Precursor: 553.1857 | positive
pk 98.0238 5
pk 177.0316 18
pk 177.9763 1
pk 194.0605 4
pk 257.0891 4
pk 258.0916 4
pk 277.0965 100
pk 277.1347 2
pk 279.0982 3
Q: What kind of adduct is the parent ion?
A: [2M+H]+
Q: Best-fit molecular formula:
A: C12H12F4N2O
Q: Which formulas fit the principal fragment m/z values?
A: 257.0891 C12H12F3N2O+, 177.0316 C8H5F4+
Q: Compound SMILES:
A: C=CCNC(=O)NC(c1ccc(F)cc1)C(F)(F)F
Q: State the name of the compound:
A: 3-(prop-2-en-1-yl)-1-[2,2,2-trifluoro-1-(4-fluorophenyl)ethyl]urea
Q: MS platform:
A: Bruker timsTOF Pro 2
Q: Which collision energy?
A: 40 eV
Q: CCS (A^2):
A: 220.0
